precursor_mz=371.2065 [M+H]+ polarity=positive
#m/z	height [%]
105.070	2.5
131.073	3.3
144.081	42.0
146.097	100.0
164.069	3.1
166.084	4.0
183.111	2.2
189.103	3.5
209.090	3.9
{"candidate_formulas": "C14H31ClN4O5 (+2.5 ppm), C18H25F3N4O (+3.2 ppm), C13H32ClN6O2P (-5.6 ppm); 56 CHNOPSFCl formulas within 10 ppm", "formula": "C18H25F3N4O", "smiles": "CN1Cc2ccccc2C(NC(=O)NCC2CCN(CC(F)(F)F)C2)C1", "instrument": "Bruker timsTOF Pro 2", "collision_energy": "40 eV", "ccs": "181.9"}
